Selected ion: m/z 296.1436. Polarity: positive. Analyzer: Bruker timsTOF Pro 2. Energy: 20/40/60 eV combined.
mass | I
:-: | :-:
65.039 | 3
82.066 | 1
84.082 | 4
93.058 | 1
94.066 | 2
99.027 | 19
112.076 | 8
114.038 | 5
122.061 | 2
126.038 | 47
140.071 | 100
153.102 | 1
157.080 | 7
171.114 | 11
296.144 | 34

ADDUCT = [M+H]+
NEUTRAL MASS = 295.1354
PRECURSOR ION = C14H22N3O2S+
FRAGMENTS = 171.114 C8H15N2O2+; 157.080 C7H13N2S+; 140.071 C7H10NO2+; 126.038 C6H8NS+; 112.076 C6H10NO+
DIAGNOSTIC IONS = 84.082 = tetrahydropyridinium (piperidine type)
FORMULA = C14H21N3O2S
RDBE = 6
GROUPS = amide, lactam, thiazole
SMILES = CCc1cnc(CN(C)C(=O)C2CCN(C)C(=O)C2)s1
